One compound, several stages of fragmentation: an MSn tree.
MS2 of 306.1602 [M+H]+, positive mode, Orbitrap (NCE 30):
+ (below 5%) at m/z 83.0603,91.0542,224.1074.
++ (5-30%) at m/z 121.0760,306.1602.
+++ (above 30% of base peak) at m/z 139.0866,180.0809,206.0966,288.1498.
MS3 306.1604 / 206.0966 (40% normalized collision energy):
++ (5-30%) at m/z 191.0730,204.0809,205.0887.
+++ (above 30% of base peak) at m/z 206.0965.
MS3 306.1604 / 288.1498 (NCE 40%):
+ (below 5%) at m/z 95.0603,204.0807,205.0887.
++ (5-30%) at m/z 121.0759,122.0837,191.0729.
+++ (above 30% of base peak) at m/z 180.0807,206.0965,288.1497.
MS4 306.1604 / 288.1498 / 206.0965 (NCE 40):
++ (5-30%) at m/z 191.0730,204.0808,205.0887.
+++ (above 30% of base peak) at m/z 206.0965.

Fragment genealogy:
C19H20N3O+, minus C4H8N2O gives C15H12N+
C19H20N3O+, minus H2O gives C19H18N3+, minus C4H6N2 gives C15H12N+
- What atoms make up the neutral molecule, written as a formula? C19H19N3O
- In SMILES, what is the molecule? Cc1ccn(CC(O)Cn2c3ccccc3c3ccccc32)n1
